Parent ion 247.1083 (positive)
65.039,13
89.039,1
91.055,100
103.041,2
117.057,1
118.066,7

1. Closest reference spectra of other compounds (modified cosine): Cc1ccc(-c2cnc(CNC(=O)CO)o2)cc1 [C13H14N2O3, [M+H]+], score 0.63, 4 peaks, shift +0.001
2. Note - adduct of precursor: [M+H]+
3. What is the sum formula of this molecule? C13H14N2O3
4. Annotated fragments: 91.055 C7H7+
5. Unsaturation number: 8
6. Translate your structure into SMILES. CCOC(=O)c1nn(-c2ccc(C)cc2)cc1O
7. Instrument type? Bruker timsTOF Pro 2
8. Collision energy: 60 eV
9. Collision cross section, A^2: 156.0
